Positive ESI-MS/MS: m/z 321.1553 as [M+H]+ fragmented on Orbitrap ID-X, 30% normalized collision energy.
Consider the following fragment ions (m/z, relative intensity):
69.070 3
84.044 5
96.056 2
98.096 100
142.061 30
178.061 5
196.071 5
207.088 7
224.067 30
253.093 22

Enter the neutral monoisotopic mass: 320.1485
Precursor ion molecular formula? C15H21N4O4+
Fragment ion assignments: 224.067 C9H10N3O4+, 142.061 C5H8N3O2+, 98.096 C6H12N+
Fragment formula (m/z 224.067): C9H10N3O4+
Seeing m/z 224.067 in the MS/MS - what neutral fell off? C6H11N
What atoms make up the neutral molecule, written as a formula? C15H20N4O4
RDBE: 8
Substructures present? carboxylic acid; amide; lactam; pyrazole
What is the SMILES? O=C(O)Cn1cc(NC(=O)C2CC(=O)N(C3CCCC3)C2)cn1
